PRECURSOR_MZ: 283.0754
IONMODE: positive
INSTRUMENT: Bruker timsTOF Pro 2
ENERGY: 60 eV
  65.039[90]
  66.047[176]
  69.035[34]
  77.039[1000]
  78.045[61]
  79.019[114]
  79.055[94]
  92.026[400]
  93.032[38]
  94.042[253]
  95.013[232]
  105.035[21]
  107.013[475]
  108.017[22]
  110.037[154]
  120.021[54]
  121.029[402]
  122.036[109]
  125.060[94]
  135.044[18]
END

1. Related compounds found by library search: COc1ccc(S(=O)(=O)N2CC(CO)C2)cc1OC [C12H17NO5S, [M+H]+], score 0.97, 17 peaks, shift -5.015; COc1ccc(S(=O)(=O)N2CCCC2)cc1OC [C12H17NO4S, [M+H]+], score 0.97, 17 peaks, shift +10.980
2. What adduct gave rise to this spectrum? [M+H]+
3. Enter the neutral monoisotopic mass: 282.0674
4. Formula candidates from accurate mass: C12H14N2O4S (+2.5 ppm), C9H13ClF2N4O2 (-4.9 ppm), C13H7FN6O (+5.6 ppm), C13H15O5P (+8.6 ppm); 44 CHNOPSFCl formulas within 10 ppm
5. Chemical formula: C12H14N2O4S
6. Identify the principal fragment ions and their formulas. 125.060 C7H9O2+; 121.029 C7H5O2+; 120.021 C7H4O2+; 94.042 C6H6O+; 92.026 C6H4O+; 79.055 C6H7+; 77.039 C6H5+
7. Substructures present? methoxy, benzene ring, imidazole
8. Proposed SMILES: COc1ccc(S(=O)(=O)n2cnc(C)c2)cc1OC
